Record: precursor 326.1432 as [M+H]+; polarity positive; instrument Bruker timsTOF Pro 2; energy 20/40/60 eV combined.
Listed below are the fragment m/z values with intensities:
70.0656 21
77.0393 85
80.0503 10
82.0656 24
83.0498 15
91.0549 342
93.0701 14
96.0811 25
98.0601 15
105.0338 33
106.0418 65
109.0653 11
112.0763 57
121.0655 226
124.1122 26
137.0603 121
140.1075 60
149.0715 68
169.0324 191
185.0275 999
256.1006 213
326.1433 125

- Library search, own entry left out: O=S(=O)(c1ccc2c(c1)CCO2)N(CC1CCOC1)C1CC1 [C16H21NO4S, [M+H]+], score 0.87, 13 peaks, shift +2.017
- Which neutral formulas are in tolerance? C16H23NO4S (+3.5 ppm), C14H20FN5OS (-4.1 ppm), C9H18ClF2N9 (+5.4 ppm); 37 CHNOPSFCl formulas within 10 ppm
- Which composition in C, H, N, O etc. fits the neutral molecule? C16H23NO4S
- Fingerprint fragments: 77.0393 = phenyl
- What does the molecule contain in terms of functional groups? methoxy; sulfonamide; benzene ring
- Structural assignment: COc1ccc(S(=O)(=O)N(CC2CCOC2)C2CC2)cc1C
